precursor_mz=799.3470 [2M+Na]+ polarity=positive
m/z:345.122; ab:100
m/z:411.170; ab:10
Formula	C24H24N2O3
Precursor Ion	C48H48N4NaO6+
Fragments	345.122 C19H18N2NaO3+
Smiles	CN(CCc1cccc2ccccc12)C(=O)CN1C(=O)C2C3C=CC(C3)C2C1=O
Instrument	Bruker timsTOF Pro 2
Collision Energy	60 eV
Ccs	268.7
